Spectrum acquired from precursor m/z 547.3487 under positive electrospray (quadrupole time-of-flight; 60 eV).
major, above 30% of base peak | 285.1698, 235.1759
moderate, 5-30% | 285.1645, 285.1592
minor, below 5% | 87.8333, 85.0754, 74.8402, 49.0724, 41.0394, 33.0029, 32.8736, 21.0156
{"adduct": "[2M+Na]+", "neutral_mass": "262.1794", "precursor_ion": "C28H44N8NaO2+", "fragments": "285.1698 C14H22N4NaO+; 41.0394 C3H5+", "formula": "C14H22N4O", "rdbe": "6", "groups": "amide, pyrrolidine", "name": "rac-1-[(3aR,6aR)-3,3-dimethyl-octahydrocyclopenta[b]pyrrol-1-yl]-3-(1H-1,2,3-triazol-4-yl)propan-1-one", "smiles": "[nH]1cc(CCC(=O)N2CC(C)(C)C3CCCC32)nn1"}
